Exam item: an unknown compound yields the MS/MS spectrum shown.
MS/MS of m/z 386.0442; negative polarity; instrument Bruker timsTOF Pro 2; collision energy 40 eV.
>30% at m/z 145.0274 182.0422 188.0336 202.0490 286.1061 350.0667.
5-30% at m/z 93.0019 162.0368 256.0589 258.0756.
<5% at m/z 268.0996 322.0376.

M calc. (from [M+Cl]-): 386.0442 - 34.9694 = 351.0748 Da
Mass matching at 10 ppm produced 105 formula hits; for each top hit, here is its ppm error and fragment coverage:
C12H13N7O4S -0.5 ppm, 99%
C14H16F3NO4S -1.2 ppm, 100%
C8H17F3N5O3PS +1.8 ppm, 100%
C17H15F2NO3S +2.1 ppm, 100%
C11H17N3O8S +3.3 ppm, 99%
Candidates C14H16F3NO4S and C17H15F2NO3S share identical fragment coverage; final call C14H16F3NO4S (-1.2 ppm, RDBE 6).
Explaining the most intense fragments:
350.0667 C14H15F3NO4S-, loss of hydrogen chloride (ClH)
286.1061 C14H15F3NO2-, loss of ClHO2S
258.0756 C12H11F3NO2-, loss of C2H5ClO2S
256.0589 C12H9F3NO2-, loss of C2H7ClO2S
202.0490 C9H7F3NO-, loss of C5H9ClO3S
188.0336 C8H5F3NO-, loss of C6H11ClO3S
182.0422 C9H6F2NO-, loss of C5H10ClFO3S
145.0274 C7H4F3-, loss of C7H12ClNO4S
93.0019 C2H5O2S-, loss of C12H11ClF3NO2
Portions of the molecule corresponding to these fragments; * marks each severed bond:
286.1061 *CCC(O)(CC*)CNC(=O)c1cccc(C(F)(F)F)c1
202.0490 *CNC(=O)c1cccc(C(F)(F)F)c1
188.0336 *NC(=O)c1cccc(C(F)(F)F)c1
145.0274 *c1cccc(C(F)(F)F)c1
The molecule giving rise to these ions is O=C(NCC1(O)CCS(=O)(=O)CC1)c1cccc(C(F)(F)F)c1 (C14H16F3NO4S).
